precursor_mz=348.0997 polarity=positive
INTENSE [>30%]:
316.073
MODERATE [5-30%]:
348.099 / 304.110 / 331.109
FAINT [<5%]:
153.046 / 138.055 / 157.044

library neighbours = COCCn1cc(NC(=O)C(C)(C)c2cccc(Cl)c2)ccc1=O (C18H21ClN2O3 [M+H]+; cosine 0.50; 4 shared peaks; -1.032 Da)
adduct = [M+H]+
neutral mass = 347.0917
formula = C16H14FN3O5
smiles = COC(=O)Nc1cc(NC(=O)Cc2ccc([N+](=O)[O-])cc2)ccc1F
instrument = Bruker timsTOF Pro 2
collision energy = 20 eV
ccs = 184.8
